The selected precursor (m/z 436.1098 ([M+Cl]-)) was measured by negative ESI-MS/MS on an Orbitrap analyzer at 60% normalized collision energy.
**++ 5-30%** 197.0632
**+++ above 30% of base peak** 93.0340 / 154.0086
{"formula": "C20H23N3O4S", "fragments": "197.0632 C10H13O2S-", "smiles": "CC(C)S(=O)(=O)c1ccc(CC(=O)NCc2ccc(-c3ccnn3C)o2)cc1"}
